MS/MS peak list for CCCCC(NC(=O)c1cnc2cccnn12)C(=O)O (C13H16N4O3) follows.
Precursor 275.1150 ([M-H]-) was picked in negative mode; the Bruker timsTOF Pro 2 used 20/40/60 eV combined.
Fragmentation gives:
{"productMz": [91.0307,93.0466,118.0409,119.0487,120.0564,156.0664,204.1141,229.1097,231.1257,275.1152],
 "abundance": [2.3,15.3,15.8,4.5,11.8,4.0,3.4,2.4,100.0,10.7]}
CCS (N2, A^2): 170.5
